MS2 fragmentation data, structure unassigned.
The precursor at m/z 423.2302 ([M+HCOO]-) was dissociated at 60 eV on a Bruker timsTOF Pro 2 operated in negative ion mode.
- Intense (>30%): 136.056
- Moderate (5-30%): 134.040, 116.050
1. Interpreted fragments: 136.056 C8H7FN-; 134.040 C8H5FN-; 116.050 C8H6N-
2. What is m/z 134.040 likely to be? C8H5FN-
3. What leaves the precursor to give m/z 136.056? C14H25NO5
4. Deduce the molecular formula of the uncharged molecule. C21H31FN2O3
5. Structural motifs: amide; tertiary amine; benzene ring; morpholine; aryl fluoride
6. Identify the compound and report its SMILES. CC(C)CC1CC(NC(=O)C(c2cccc(F)c2)N2CCOCC2)CCO1
